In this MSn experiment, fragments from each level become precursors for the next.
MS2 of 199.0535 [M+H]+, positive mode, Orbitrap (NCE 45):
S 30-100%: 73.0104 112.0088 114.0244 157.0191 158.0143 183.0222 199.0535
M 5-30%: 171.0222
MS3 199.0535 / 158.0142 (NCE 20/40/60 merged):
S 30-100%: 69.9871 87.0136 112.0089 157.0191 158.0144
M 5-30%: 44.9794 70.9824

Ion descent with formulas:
C8H11N2O2S+, minus C3H5 gives C5H6N2O2S+
Q: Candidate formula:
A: C8H10N2O2S
Q: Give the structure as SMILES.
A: Cc1nc(NC2CC2)sc1C(=O)O
